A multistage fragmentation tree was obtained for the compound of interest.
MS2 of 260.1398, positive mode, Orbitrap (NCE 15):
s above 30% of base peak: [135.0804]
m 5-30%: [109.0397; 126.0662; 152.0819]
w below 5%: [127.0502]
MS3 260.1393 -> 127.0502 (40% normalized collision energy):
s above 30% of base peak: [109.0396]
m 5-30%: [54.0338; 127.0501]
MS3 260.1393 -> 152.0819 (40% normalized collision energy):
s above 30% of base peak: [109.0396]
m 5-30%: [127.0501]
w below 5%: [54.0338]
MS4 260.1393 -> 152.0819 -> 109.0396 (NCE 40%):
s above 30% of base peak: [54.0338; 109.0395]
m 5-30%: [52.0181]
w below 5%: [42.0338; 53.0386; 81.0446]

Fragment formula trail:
C14H18N3O2+ -(C7H8O)-> C7H10N3O+ -(C2H5N)-> C5H5N2O+
What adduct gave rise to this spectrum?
[M+H]+
Determine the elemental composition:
C14H17N3O2
Enter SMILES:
COc1ccc(C(C)NC(=O)c2ccn(C)n2)cc1
